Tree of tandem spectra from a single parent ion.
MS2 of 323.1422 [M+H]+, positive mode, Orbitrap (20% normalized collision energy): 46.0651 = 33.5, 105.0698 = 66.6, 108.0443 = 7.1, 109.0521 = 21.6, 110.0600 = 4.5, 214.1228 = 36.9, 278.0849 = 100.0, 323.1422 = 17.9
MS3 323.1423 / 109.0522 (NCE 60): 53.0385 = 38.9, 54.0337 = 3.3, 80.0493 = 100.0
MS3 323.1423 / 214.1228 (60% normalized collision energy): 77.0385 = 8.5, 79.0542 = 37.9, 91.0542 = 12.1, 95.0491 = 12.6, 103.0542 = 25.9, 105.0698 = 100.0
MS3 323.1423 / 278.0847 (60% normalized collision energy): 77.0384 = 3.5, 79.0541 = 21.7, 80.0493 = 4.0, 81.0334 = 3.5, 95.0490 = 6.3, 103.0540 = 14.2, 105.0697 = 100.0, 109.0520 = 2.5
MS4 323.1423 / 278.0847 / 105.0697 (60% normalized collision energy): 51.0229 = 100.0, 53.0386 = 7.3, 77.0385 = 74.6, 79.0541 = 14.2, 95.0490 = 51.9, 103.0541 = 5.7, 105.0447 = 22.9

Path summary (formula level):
C16H23N2O3S+, minus C10H16NO2S gives C6H7NO+
C16H23N2O3S+, minus C2H7N gives C14H16NO3S+, minus C6H7NO3S gives C8H9+
formula: C16H22N2O3S
smiles: CN(C)C(CNS(=O)(=O)CCc1ccccc1)c1ccco1
